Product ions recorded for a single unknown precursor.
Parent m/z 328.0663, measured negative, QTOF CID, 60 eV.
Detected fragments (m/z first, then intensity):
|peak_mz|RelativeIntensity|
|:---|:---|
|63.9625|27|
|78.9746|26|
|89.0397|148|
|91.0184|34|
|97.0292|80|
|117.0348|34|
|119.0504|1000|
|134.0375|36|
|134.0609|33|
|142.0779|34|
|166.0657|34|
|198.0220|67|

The [M-H]- assignment implies a neutral mass of 328.0663 + 1.0073 = 329.0736 Da.
Within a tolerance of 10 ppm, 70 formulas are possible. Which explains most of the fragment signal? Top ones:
C14H16FNO5S +0.8 ppm, 100%
C13H14F2N3O3P -1.5 ppm, 98%
C10H15N7O2S2 +2.2 ppm, 100%
C8H17FN5O4PS +3.9 ppm, 100%
C17H15NO4S +4.2 ppm, 100%
NOTE: C14H16FNO5S and C10H15N7O2S2 tie on coverage -> reporting C14H16FNO5S (+0.8 ppm, RDBE 7)
Fragment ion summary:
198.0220 C8H8NO3S-, loss of C6H7FO2
119.0504 C8H7O-, loss of C6H8FNO4S
117.0348 C8H5O-, loss of C6H10FNO4S
97.0292 C5H5O2-, loss of C9H10FNO3S
91.0184 C6H3O-, loss of C8H12FNO4S
89.0397 C7H5-, loss of C7H10FNO5S
Answer: C14H16FNO5S, O=C(O)C(F)C1CCN(S(=O)(=O)c2cccc3c2OCC3)C1
